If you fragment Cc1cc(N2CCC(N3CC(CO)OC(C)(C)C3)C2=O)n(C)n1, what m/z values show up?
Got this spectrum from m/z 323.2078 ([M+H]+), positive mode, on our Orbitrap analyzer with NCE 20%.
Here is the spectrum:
124.0870,62|150.1028,8|167.1293,3|172.1335,12|184.1334,7|195.1241,29|207.1242,57|221.1399,18|
233.1399,17|251.1504,97|263.1869,5|323.2079,100
